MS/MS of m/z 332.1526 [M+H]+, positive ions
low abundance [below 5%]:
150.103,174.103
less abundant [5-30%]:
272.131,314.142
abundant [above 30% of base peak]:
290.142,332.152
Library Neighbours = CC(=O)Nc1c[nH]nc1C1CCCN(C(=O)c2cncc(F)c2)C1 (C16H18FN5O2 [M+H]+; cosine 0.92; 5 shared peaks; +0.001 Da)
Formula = C16H18FN5O2
Fragments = 314.142 C16H17FN5O+; 290.142 C14H17FN5O+; 272.131 C14H15FN5+
Neutral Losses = H2O (water) to 314.142; C2H2O (ketene) to 290.142
Smiles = CC(=O)Nc1c[nH]nc1C1CCCN(C(=O)c2ccncc2F)C1
Instrument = Bruker timsTOF Pro 2
Collision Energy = 20 eV
